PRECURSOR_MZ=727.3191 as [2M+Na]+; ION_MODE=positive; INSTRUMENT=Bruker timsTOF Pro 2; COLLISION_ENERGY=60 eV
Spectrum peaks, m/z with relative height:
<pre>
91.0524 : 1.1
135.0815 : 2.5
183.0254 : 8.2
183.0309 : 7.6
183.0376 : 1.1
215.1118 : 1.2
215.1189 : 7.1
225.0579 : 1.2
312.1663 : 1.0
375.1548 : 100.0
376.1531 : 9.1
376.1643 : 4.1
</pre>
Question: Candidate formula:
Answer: C18H20N6O2
Question: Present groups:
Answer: amide; methoxy; secondary amine; benzene ring; piperazine; pyrimidine
Question: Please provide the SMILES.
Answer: COc1ccccc1C1CN(C(=O)Cc2nc3ncccn3n2)CCN1
